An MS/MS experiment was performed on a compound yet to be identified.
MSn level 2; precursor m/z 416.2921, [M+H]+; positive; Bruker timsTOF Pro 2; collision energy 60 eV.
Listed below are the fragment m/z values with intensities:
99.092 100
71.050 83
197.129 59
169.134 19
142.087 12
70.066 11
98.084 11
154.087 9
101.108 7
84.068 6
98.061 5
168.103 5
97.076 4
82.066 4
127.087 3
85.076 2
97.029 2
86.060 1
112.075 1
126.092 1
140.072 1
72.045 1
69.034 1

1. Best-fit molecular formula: C24H37N3O3
2. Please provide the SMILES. N1(C(=O)C2CCCO2)CCN(CCC(=O)Nc2c(C(C)C)cccc2C(C)C)CC1
